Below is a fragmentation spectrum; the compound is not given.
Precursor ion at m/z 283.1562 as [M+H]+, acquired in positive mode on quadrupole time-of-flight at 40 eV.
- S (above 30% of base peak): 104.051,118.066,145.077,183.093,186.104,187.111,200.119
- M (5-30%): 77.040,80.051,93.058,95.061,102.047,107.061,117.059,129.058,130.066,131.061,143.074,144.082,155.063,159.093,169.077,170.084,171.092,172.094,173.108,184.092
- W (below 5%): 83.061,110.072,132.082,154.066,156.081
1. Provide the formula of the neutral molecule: C16H18N4O
2. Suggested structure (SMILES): Cc1cc(CNc2c(C)nn(-c3ccccc3)c2C)no1
